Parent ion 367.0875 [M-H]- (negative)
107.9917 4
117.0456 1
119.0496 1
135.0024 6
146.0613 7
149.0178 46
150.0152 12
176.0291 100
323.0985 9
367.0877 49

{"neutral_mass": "368.0943", "formula": "C18H16N4O3S", "fragments": "323.0985 C17H15N4OS-, 176.0291 C8H6N3S-, 150.0152 C6H4N3S-, 149.0178 C7H5N2S-, 146.0613 C9H8NO-", "smiles": "O=C(O)c1cccc(C(=O)N2CCN(c3ncnc4sccc34)CC2)c1", "instrument": "Bruker timsTOF Pro 2", "collision_energy": "stepped 20/40/60 eV", "ccs": "191.9"}
